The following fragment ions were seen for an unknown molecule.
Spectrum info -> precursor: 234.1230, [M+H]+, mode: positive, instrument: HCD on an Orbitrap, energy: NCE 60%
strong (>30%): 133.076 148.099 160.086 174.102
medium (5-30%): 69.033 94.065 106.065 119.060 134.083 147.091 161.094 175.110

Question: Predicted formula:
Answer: C12H15N3O2
Question: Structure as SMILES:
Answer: c1(CCC(=O)O)c(C)nc2cc(C)nn2c1C
